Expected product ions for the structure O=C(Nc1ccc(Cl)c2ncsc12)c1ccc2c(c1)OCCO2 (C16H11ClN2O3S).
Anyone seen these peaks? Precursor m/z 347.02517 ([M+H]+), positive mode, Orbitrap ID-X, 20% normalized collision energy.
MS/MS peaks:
137.05966	5
163.03893	9
210.97290	3
311.04865	10
347.02493	100
